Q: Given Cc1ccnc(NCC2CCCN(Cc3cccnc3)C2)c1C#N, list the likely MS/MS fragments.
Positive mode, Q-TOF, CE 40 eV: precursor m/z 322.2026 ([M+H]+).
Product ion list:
65.0380 Th, 25 = C5H5+; 80.0495 Th, 21 = C5H6N+; 81.0574 Th, 34 = C5H7N+; 92.0496 Th, 432 = C6H6N+; 94.0654 Th, 999 = C6H8N+; 96.0810 Th, 811 = C6H10N+; 134.0716 Th, 105 = C7H8N3+; 135.0922 Th, 93 = C8H11N2+; 146.0719 Th, 175 = C8H8N3+; 160.0873 Th, 30 = C9H10N3+; 172.0875 Th, 42 = C10H10N3+; 186.1030 Th, 97 = C11H12N3+; 189.1393 Th, 57 = C12H17N2+; 200.1187 Th, 22 = C12H14N3+; 212.1186 Th, 235 = C13H14N3+; 229.1452 Th, 152 = C13H17N4+
CCS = 174.8
